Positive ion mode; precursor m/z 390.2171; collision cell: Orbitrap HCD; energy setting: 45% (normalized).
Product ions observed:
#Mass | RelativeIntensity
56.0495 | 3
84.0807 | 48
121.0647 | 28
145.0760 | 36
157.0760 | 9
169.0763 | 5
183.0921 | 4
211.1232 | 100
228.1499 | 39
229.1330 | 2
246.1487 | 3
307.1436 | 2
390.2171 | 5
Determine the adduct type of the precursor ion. [M+H]+. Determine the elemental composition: C24H27N3O2. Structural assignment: COc1ccc(CCC(=O)N(c2nccc3ccccc23)C2CCCNC2)cc1. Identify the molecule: R-IMPP.
